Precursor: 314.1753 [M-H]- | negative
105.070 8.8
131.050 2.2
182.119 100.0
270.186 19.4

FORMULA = C19H25NO3
FRAGMENTS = 270.186 C18H24NO-, 182.119 C10H16NO2-, 105.070 C8H9-
NEUTRAL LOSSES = CO2 (carbon dioxide) to 270.186
SMILES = Cc1cccc(CC(=O)N2CCC(C(=O)O)C3CCCCC32)c1
INSTRUMENT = Bruker timsTOF Pro 2
COLLISION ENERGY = 40 eV
CCS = 189.9
